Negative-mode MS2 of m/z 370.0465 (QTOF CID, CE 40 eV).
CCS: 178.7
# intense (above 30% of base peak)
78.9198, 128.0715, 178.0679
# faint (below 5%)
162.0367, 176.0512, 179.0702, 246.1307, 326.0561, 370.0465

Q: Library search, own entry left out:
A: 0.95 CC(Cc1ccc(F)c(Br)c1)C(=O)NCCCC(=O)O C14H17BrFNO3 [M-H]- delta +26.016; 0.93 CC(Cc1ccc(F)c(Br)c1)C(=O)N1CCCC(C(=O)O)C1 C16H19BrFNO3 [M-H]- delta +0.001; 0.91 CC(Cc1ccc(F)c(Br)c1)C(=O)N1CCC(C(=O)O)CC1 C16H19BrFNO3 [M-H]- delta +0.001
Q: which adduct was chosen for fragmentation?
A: [M-H]-
Q: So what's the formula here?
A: C16H19BrFNO3
Q: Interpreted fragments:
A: 326.0561 C15H18BrFNO-; 178.0679 C10H9FNO-; 176.0512 C10H7FNO-; 128.0715 C6H10NO2-; 78.9198 Br-
Q: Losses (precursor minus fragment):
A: CO2 (carbon dioxide) to 326.0561
Q: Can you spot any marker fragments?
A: 78.9198 = bromide
Q: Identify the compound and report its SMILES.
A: CC(Cc1ccc(F)c(Br)c1)C(=O)N1CCC(C)(C(=O)O)C1
